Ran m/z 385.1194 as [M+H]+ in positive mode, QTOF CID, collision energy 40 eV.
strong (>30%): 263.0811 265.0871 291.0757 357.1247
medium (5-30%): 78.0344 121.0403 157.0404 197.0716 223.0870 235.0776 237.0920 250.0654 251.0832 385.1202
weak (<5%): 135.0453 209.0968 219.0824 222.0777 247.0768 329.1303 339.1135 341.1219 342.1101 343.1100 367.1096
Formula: C23H16N2O4
Groups: lactam, phenol, benzene ring, pyridine
Smiles: o1c2c(c(=O)c3cc(C)ccc13)C(c1cccc(O)c1)N(c1ccccn1)C2=O
Name: 1-(3-hydroxyphenyl)-7-methyl-2-(pyridin-2-yl)-1H,2H,3H,9H-chromeno[2,3-c]pyrrole-3,9-dione
